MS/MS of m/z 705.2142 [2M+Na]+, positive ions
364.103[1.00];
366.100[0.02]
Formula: C16H23NO3S2
Rdbe: 6
Instrument: Bruker timsTOF Pro 2
Collision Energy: stepped 20/40/60 eV
Ccs: 267.7
